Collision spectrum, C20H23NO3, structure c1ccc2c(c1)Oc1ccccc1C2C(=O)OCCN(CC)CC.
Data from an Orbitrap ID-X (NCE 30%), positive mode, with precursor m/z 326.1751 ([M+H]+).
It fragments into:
M/Z:
72.0805, 100.1117, 133.0643, 181.0646, 326.1753
int:
3.1, 55.7, 23.0, 100.0, 21.5
